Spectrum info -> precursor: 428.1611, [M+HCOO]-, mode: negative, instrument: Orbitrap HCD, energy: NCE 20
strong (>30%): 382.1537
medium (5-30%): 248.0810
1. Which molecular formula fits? C24H21N3O2
2. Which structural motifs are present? amide; alcohol; benzene ring; pyridine
3. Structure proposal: c1(-c2cc(C(=O)NC(CO)Cc3ccccc3)c3ccccc3n2)ccncc1
